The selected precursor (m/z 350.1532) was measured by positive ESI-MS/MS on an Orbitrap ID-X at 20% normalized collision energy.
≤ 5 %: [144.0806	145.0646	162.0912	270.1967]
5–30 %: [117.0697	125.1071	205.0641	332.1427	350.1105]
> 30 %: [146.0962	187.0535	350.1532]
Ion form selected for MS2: [M+H]+
Q: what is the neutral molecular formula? C17H23N3O3S
Functional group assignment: sulfonamide; benzene ring; pyrazole
Structure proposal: CCn1nc(C)c(S(=O)(=O)NCC2Cc3ccccc3CO2)c1C
